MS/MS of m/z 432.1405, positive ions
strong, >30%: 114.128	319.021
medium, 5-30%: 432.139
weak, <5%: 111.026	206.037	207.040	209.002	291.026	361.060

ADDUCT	[M]+
FORMULA	C21H26N3O3S2+
GROUPS	amide; imide; urea; thioether; piperidine; thiophene
SMILES	CCC1CCCCN1C(=O)C[N+]1=C2C=CSC2C(=O)N(CCc2cccs2)C1=O
INSTRUMENT	Orbitrap ID-X
COLLISION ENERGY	NCE 15
